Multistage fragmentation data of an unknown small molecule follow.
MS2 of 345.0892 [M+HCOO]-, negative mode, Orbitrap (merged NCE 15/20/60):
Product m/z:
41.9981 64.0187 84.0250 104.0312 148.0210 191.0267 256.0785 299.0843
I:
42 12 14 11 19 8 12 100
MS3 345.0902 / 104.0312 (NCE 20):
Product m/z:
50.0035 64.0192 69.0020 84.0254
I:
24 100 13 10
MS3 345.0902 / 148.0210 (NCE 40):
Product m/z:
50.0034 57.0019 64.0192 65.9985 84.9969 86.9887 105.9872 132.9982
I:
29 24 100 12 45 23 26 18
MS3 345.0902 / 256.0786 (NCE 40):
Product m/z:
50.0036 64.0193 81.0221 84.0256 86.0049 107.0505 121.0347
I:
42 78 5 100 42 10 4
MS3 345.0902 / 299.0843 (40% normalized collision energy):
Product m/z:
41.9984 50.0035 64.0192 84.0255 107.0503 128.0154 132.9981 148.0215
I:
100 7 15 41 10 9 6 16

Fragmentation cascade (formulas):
C14H15F2N2O6-, minus C10H11NO6 gives C4H4F2N-
C14H15F2N2O6-, minus C2H3NO3 gives C12H12F2NO3-
C14H15F2N2O6-, minus CH2O2 gives C13H13F2N2O4-
1. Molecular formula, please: C13H14F2N2O4
2. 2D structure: NC(=O)C(F)(F)C1(O)CN(C(=O)OCc2ccccc2)C1
